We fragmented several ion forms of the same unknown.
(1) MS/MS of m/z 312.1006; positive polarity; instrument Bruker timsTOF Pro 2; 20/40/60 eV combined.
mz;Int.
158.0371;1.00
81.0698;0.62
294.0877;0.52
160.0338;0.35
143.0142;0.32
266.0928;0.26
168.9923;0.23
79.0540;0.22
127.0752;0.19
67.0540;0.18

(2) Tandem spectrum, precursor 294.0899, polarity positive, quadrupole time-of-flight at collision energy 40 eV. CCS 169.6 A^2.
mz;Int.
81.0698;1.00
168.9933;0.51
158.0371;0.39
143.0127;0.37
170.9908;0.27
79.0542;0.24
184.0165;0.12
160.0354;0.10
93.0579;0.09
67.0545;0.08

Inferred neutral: 311.0933 from 312.1006 as [M+H]+; 311.0932 from 294.0899 as [M+H-H2O]+
Formula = C15H18ClNO4
Fragments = from the [M+H]+ precursor, 294.0877 C15H17ClNO3+; 266.0928 C14H17ClNO2+; 158.0371 C7H9ClNO+; 143.0142 C9H3O2+; 81.0698 C6H9+
Smiles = COc1ccc(Cl)cc1NC(=O)CC1(C(=O)O)CCCC1
